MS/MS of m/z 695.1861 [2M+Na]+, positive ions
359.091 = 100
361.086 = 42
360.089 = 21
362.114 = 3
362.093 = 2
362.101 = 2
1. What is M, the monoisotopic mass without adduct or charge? 336.0989
2. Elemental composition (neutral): C15H17ClN4O3
3. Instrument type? Bruker timsTOF Pro 2
4. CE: 20 eV
